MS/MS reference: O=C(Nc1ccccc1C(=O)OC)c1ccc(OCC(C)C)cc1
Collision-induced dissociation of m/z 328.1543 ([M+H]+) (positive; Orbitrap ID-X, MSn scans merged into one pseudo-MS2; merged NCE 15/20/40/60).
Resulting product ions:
peaks <- data.frame(mz = c(57.070, 65.038, 93.033, 111.044, 121.028, 177.091),
  intensity = c(7, 40, 6, 10, 100, 48),
  annotation = c("C4H9+", "C5H5+", "C6H5O+", NA, "C7H5O2+", "C11H13O2+"))
